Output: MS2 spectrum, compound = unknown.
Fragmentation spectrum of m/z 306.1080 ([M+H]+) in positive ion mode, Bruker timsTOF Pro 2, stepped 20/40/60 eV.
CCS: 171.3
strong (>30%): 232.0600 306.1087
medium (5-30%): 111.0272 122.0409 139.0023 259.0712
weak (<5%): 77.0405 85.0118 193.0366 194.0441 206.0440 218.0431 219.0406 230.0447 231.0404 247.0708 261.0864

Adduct [M+H]+ -> M = 306.1080 - 1.0073 = 305.1007 Da
Filtering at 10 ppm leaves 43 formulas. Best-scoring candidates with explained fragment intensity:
C12H17F2N3O2S -0.8 ppm, 96%
C15H16FN3OS +3.0 ppm, 100%
C12H14F3N3O3 +6.5 ppm, 91%
Since C15H16FN3OS explains more fragment intensity than any rival, it was chosen (+3.0 ppm, RDBE 9).
Fragment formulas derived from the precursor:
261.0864 C14H14FN2S+, loss of formamide (or NH3 + CO) (CH3NO)
259.0712 C14H12FN2S+, loss of CH5NO
232.0600 C13H11FNS+, loss of C2H6N2O
231.0404 C12H8FN2S+, loss of C3H9NO
Fragment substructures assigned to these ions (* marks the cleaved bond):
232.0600 *C1CCCc2nc(-c3ccc(F)cc3)sc21
Formula C15H16FN3OS - structure c1(-c2ccc(F)cc2)nc2c(s1)C(NC(=O)CN)CCC2.
